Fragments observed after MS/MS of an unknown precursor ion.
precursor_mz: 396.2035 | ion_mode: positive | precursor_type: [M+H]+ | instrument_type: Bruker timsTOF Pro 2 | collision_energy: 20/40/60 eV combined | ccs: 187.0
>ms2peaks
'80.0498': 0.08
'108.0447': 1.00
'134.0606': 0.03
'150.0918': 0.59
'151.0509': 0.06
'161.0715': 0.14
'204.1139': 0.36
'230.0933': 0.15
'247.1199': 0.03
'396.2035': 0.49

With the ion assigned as [M+H]+, the free molecule has mass 396.2035 - 1.0073 = 395.1962.
Searched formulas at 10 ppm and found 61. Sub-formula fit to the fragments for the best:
C21H25N5O3 +1.2 ppm, 100%
C18H26FN5O4 -1.7 ppm, 100%
C19H30N3O4P -3.0 ppm, 100%
Fragment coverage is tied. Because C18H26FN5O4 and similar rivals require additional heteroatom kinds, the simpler C21H25N5O3 is chosen (+1.2 ppm; RDBE 12).
My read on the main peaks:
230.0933 C12H12N3O2+, loss of C9H14N2O
204.1139 C11H14N3O+, loss of C10H12N2O2
161.0715 C9H9N2O+, loss of C12H17N3O2
150.0918 C9H12NO+, loss of C12H14N4O2
108.0447 C6H6NO+, loss of C15H20N4O2
Identified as CCCOc1ccc(CNC(=O)N2CCN(c3nc4ccccc4o3)CC2)cn1 (molecular formula C21H25N5O3).
